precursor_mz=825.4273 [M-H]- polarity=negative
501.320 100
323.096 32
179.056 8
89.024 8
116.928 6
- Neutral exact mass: 826.4351
- what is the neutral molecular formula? C42H66O16
- Determine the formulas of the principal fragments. 501.320 C30H45O6-, 179.056 C6H11O6-, 89.024 C3H5O3-
- Chemical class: Terpene glycosides
- Proposed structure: O(C(=O)C12CCC(C)C(C)(O)C1C1=CCC3C4(C)CCC(O)C(C)(C(=O)O)C4CCC3(C)C1(C)CC2)C1OC(COC2OC(CO)C(O)C(O)C2O)C(O)C(O)C1O
- Instrument: Orbitrap ID-X
- Energy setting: NCE 20%
